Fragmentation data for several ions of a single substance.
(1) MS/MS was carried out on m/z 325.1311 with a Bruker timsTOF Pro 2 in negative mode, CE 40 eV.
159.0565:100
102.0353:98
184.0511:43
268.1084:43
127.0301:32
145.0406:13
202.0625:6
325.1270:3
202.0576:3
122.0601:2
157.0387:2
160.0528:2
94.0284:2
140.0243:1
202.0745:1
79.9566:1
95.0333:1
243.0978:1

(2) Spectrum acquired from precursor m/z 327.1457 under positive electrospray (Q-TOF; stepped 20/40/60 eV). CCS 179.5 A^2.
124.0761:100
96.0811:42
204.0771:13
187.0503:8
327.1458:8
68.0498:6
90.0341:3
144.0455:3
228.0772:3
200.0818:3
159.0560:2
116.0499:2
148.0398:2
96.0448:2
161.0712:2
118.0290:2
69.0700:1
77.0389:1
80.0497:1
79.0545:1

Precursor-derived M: 326.1384 from 325.1311 as [M-H]-, 326.1384 from 327.1457 as [M+H]+.
1. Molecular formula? C17H18N4O3
2. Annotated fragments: from the [M+H]+ precursor, 204.0771 C10H10N3O2+, 187.0503 C10H7N2O2+, 124.0761 C7H10NO+, 96.0811 C6H10N+, 68.0498 C4H6N+
3. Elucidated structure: C1CC1N1CC(NC(=O)c2cccc(-c3nnc(C)o3)c2)CC1=O
